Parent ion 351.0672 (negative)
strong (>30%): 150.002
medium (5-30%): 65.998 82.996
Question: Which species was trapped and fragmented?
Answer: [M-H]-
Question: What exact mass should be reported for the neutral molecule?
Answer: 352.0742
Question: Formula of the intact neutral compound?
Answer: C16H12N6O2S
Question: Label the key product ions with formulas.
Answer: 150.002 C7H4NOS-; 82.996 C4H3S-; 65.998 C3NO-
Question: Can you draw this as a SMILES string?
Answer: Cn1nnnc1-c1cccc(NC(=O)c2cc(-c3cccs3)on2)c1
Question: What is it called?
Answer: N-[3-(1-methyl-1H-1,2,3,4-tetrazol-5-yl)phenyl]-5-(thiophen-2-yl)-1,2-oxazole-3-carboxamide
Question: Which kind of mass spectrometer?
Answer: Bruker timsTOF Pro 2
Question: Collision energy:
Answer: 40 eV
Question: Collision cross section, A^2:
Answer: 203.2
